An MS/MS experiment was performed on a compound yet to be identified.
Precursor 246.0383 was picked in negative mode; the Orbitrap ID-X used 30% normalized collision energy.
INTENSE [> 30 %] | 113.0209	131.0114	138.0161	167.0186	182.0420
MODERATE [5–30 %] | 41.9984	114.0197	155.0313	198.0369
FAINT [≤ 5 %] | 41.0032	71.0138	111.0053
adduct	[M-H]-
formula	C10H8F3NO3
smiles	CC(NC(=O)c1ccc(F)c(F)c1F)C(=O)O
